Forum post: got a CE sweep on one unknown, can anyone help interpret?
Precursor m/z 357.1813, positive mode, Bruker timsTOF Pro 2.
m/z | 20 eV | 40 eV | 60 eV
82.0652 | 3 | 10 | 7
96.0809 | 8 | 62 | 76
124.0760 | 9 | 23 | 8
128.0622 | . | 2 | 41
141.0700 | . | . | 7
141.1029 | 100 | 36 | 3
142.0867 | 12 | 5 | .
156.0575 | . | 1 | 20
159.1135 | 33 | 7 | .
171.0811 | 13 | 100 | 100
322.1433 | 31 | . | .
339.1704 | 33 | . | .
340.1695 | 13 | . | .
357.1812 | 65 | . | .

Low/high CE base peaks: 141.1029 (C7H13N2O+) / 171.0811 (C12H11O+).
Note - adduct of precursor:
[M+H]+
Identify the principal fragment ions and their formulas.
339.1704 C20H23N2O3+, 322.1433 C20H20NO3+, 171.0811 C12H11O+, 159.1135 C7H15N2O2+, 156.0575 C11H8O+, 142.0867 C7H12NO2+, 141.1029 C7H13N2O+, 128.0622 C10H8+
Formula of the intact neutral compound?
C20H24N2O4
Structure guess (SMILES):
COc1ccc2cccc(CC(=O)N3CCCC(O)(CC(N)=O)C3)c2c1
